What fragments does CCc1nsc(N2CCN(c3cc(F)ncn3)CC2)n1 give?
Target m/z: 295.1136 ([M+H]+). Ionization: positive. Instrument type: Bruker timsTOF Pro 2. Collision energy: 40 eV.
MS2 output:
peak, m/z, I
1, 88.022, 76
2, 97.020, 132
3, 101.018, 106
4, 124.031, 75
5, 138.047, 53
6, 140.063, 504
7, 151.055, 57
8, 156.003, 133
9, 156.060, 130
10, 166.078, 1000
11, 184.035, 147
12, 208.100, 51
